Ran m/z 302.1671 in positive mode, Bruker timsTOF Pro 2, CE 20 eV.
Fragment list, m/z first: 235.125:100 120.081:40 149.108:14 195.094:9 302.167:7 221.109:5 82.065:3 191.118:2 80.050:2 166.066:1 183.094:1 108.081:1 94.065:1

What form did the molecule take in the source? [M+H]+. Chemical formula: C17H20FN3O. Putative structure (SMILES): O=C(CCN1CCCC1c1ccc[nH]1)Nc1ccccc1F. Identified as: N-(2-fluorophenyl)-3-[2-(1H-pyrrol-2-yl)pyrrolidin-1-yl]propanamide.
